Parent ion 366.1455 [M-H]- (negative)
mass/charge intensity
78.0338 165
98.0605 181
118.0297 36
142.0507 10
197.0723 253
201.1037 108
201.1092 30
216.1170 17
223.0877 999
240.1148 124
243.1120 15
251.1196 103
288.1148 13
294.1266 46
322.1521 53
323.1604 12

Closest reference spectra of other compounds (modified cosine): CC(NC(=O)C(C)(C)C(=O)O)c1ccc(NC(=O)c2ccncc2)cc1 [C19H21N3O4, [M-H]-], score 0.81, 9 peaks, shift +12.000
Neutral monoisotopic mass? 367.1532
Candidate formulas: C20H21N3O4 (-1.2 ppm), C11H20F3N9S (+3.6 ppm), C13H21ClF3N7 (+7.8 ppm), C21H19F2N3O (+8.6 ppm); 75 CHNOPSFCl formulas within 10 ppm
Give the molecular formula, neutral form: C20H21N3O4
Major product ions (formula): 223.0877 C14H11N2O-, 197.0723 C12H9N2O-, 98.0605 C5H8NO-
Suggested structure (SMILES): CC(NC(=O)C1(C(=O)O)CCC1)c1ccc(NC(=O)c2ccncc2)cc1
MS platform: Bruker timsTOF Pro 2
Collision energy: 40 eV
CCS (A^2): 198.8
